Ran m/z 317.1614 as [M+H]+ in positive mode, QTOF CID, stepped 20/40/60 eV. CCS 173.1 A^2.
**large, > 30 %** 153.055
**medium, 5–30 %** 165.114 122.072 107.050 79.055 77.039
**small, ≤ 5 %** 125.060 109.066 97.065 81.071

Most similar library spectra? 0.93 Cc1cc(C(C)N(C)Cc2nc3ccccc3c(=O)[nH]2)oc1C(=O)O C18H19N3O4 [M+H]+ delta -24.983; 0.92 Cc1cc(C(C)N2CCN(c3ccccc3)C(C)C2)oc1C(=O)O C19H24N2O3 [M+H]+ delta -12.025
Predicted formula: C16H20N4O3
How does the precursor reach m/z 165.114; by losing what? C8H8O3
Resolved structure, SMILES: Cc1cc(C(C)N2CCN(c3cnccn3)CC2)oc1C(=O)O
